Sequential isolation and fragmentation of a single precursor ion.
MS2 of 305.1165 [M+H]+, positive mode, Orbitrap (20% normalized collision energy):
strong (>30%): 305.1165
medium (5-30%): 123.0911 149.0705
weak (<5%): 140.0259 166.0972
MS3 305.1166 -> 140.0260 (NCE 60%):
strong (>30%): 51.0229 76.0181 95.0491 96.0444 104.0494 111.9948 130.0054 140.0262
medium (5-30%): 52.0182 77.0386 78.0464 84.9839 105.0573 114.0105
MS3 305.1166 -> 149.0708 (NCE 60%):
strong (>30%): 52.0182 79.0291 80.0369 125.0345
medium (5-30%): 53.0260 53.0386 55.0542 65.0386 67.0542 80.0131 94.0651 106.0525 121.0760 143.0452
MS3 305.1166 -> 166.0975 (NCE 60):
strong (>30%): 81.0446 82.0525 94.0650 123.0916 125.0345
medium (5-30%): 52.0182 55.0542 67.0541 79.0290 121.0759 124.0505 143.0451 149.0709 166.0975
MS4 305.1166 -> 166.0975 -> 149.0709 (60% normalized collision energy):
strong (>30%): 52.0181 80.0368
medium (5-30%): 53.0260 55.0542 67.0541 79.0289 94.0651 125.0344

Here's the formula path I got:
C15H18ClN4O+ -(C8H11N3O)-> C7H7ClN+
C15H18ClN4O+ -(C7H9ClN2)-> C8H9N2O+
C15H18ClN4O+ -(C7H6ClN)-> C8H12N3O+ -(H3N)-> C8H9N2O+
formula	C15H17ClN4O
smiles	CC(NC(=O)c1cnc2n1CCCC2)c1ccc(Cl)cn1
